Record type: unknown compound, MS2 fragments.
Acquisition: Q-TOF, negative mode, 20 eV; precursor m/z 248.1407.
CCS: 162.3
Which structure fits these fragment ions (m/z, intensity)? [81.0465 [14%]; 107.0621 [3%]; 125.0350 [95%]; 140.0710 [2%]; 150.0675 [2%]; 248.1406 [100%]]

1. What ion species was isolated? [M-H]-
2. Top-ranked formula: C13H19N3O2
3. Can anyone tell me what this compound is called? 4-(3-methyl-1H-pyrazole-5-carbonyl)-octahydro-2H-1,4-benzoxazine
4. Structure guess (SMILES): Cc1cc(C(=O)N2CCOC3CCCCC32)[nH]n1
